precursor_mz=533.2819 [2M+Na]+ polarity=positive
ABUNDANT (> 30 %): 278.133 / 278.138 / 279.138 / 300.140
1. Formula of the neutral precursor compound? C13H21NO4
2. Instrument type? Bruker timsTOF Pro 2
3. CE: 20/40 eV combined
4. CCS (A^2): 223.9
